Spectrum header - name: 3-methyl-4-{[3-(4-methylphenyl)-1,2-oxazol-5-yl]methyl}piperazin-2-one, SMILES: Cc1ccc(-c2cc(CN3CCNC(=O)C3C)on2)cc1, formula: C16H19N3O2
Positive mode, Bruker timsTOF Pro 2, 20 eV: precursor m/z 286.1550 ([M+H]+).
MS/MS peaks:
99.0928(0.062) "C5H11N2+" | 127.0872(0.100) "C6H11N2O+" | 158.0972(0.022) | 172.0764(0.064) "C11H10NO+" | 189.1033(0.115) "C11H13N2O+" | 215.1188(0.552) "C13H15N2O+" | 258.1608(1.000) "C15H20N3O+" | 286.1558(0.040) "C16H20N3O2+"
